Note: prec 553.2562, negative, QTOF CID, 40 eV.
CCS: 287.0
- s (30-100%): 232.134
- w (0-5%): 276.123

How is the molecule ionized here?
[2M-H]-
What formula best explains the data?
C15H19NO4
Best-matching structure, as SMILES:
O=C(O)Cc1ccc(NC(=O)CC2CCOCC2)cc1
